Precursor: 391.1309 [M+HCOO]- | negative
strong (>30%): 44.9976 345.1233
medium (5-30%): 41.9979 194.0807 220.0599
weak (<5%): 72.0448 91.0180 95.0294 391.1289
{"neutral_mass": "346.1329", "formula": "C18H19FN2O4", "diagnostic_ions": "41.9979 = cyanate", "groups": "alcohol, urea, benzene ring, aryl fluoride", "smiles": "CC(O)(CNC(=O)NCc1ccc(F)cc1)c1ccc2c(c1)OCO2", "instrument": "Orbitrap ID-X", "collision_energy": "NCE 15/20/60 merged"}
